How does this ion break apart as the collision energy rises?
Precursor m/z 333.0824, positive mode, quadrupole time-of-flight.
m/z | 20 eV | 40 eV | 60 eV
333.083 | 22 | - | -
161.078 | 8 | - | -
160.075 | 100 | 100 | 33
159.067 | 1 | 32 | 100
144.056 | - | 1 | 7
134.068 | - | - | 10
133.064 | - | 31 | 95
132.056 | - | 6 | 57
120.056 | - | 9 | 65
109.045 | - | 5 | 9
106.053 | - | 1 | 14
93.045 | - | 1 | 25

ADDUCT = [M+H]+
FORMULA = C15H13FN4O2S
SMILES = Cc1cc(F)ccc1S(=O)(=O)Nc1cccnc1-n1cccn1
